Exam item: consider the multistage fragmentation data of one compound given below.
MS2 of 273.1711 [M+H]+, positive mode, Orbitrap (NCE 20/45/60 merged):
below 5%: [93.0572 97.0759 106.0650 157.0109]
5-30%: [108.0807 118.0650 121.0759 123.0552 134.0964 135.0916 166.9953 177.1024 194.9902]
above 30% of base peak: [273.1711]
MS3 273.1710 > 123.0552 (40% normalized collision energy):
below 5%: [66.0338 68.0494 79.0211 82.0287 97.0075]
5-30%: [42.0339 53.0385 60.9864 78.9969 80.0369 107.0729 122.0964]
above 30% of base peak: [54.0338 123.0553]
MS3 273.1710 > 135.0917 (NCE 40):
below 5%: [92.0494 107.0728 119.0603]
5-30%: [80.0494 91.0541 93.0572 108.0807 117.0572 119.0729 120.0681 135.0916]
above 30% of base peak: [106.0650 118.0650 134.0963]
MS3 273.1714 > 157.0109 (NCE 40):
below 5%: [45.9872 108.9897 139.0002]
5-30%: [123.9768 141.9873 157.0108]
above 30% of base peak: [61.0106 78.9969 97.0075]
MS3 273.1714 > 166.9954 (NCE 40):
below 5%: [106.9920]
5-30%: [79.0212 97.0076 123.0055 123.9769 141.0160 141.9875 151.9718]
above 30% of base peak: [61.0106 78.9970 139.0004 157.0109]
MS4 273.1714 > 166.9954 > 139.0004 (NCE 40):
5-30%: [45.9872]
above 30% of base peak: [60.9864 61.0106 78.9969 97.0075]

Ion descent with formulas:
C15H21N4O+ -(C9H14N2)-> C6H7N2O+
C15H21N4O+ -(C7H10N2O)-> C8H11N2+
Anyone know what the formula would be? C15H20N4O. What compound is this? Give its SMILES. c1cc(C(C)NC(=O)c2cc(C)nn2C)c(CC)cn1.
